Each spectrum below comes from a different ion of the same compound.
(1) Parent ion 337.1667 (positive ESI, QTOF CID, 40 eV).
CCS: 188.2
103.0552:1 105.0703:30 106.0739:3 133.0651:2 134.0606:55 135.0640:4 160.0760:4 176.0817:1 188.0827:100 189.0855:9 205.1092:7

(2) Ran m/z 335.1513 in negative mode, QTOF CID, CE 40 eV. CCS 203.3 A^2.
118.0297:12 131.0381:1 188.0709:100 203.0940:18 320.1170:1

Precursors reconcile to 336.1594 from 337.1667 as [M+H]+; 336.1586 from 335.1513 as [M-H]-.
formula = C19H20N4O2
fragments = from the [M-H]- precursor, 203.0940 C10H11N4O-
smiles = Cc1ccc(CC(=O)NCc2n[nH]c(-c3ccc(OC)cc3)n2)cc1
